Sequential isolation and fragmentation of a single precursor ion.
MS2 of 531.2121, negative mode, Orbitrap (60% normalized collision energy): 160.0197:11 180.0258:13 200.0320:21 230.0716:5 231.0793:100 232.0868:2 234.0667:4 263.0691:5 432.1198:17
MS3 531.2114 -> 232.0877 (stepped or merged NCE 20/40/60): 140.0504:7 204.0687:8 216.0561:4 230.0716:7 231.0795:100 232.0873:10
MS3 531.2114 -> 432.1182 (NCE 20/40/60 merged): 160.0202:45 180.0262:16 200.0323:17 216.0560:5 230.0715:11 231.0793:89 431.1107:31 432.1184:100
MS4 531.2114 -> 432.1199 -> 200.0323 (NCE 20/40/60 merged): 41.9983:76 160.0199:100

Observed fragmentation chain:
C29H26F3N6O- -(C14H16F3N3O)-> C15H10N3-
1. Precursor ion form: [M-H]-
2. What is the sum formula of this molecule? C29H27F3N6O
3. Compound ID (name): Ponatinib
4. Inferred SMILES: Cc1ccc(C(=O)Nc2ccc(CN3CCN(C)CC3)c(C(F)(F)F)c2)cc1C#Cc1cnc2cccnn12
